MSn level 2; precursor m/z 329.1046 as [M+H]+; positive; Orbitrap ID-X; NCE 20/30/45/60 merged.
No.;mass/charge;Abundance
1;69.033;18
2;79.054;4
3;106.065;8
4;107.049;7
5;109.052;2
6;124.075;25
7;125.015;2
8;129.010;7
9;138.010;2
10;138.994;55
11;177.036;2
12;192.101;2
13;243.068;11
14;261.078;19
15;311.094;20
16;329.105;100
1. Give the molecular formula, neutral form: C18H17ClN2O2
2. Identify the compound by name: 3-chloro-N-{3-[(cyclopropylcarbonyl)amino]-2-methylphenyl}benzamide
3. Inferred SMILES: Cc1c(NC(=O)c2cccc(Cl)c2)cccc1NC(=O)C1CC1
